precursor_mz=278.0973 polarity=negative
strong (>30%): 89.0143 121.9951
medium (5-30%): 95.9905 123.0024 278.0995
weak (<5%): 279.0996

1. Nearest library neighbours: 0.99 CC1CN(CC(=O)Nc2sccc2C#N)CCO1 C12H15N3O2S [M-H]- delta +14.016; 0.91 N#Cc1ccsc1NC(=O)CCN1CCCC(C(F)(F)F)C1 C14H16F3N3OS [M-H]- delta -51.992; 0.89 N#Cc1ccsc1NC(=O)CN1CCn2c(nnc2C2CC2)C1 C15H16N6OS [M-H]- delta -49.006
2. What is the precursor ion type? [M-H]-
3. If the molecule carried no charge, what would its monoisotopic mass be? 279.1041
4. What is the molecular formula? C13H17N3O2S
5. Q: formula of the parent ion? C13H16N3O2S-
6. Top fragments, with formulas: 123.0024 C5H3N2S-, 121.9951 C5H2N2S-, 95.9905 C4H2NS-
7. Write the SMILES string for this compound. CCC1CN(CC(=O)Nc2sccc2C#N)CCO1
8. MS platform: Bruker timsTOF Pro 2
9. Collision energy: 40 eV
10. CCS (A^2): 167.6
